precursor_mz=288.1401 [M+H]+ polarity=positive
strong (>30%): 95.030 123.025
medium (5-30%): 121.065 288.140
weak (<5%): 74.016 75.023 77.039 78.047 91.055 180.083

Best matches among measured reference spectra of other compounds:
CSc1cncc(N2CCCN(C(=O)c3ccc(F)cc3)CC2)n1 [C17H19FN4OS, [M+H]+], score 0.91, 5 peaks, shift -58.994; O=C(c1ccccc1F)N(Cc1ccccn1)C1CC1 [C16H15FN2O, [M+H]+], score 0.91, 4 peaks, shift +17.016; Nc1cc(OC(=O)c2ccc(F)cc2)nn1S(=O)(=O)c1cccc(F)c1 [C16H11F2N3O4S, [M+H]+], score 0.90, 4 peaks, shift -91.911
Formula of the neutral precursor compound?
C17H18FNO2
Determine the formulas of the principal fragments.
123.025 C7H4FO+, 95.030 C6H4F+, 91.055 C7H7+, 75.023 C6H3+
RDB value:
9
Anyone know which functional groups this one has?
amide; methoxy; benzene ring; aryl fluoride
Report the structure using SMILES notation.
COc1ccc(CCCNC(=O)c2ccc(F)cc2)cc1
Instrument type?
Bruker timsTOF Pro 2
CE:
20/40/60 eV combined
Collision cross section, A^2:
160.0
